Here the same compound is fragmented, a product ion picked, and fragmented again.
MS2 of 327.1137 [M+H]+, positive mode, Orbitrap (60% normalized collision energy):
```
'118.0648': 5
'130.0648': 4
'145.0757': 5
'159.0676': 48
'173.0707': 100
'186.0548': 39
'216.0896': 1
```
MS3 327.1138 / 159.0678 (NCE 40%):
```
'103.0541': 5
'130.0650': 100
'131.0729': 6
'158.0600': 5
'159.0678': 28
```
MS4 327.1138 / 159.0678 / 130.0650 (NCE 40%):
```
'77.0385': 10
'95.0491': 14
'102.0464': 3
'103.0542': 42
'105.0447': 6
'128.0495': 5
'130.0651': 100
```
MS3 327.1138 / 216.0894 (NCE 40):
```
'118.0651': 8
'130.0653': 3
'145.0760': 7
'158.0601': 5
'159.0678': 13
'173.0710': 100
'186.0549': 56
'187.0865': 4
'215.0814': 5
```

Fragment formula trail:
C18H16FN2O3+, minus C8H7FNO2 gives C10H9NO+, minus CHO gives C9H8N+
C18H16FN2O3+, minus C6H4FO gives C12H12N2O2+
1. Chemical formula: C18H15FN2O3
2. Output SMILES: O=C(COc1ccc(F)cc1)NCc1ccnc(-c2ccco2)c1
